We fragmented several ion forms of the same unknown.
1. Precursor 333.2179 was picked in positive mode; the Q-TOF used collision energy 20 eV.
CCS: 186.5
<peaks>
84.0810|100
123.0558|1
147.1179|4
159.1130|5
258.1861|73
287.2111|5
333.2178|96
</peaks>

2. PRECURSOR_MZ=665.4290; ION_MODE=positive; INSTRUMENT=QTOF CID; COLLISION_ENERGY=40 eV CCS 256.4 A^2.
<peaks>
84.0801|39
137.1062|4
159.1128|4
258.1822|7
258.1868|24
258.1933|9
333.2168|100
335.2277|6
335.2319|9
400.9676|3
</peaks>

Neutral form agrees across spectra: 332.2106 from 333.2179 as [M+H]+, 332.2109 from 665.4290 as [2M+H]+.
1. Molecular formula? C19H28N2O3
2. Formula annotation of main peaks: from the [2M+H]+ precursor, 333.2168 C19H29N2O3+, 258.1868 C17H24NO+, 159.1128 C7H15N2O2+, 137.1062 C8H13N2+, 84.0801 C5H10N+
3. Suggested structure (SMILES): CCCCc1ccc(CC(=O)N2CCC(C)(NCC(=O)O)C2)cc1
